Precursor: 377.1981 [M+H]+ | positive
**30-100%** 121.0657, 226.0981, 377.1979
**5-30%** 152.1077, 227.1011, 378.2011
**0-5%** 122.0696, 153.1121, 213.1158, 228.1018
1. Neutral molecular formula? C22H24N4O2
2. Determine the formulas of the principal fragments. 226.0981 C13H12N3O+, 152.1077 C9H14NO+, 121.0657 C8H9O+
3. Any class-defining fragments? 121.0657 = methoxybenzyl
4. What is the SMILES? c1cc(CN(C)C(=O)Nc2c3c(nn2-c2ccccc2)CCC3)ccc1OC
5. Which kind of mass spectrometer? Bruker timsTOF Pro 2
6. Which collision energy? 20 eV
7. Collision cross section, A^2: 187.4
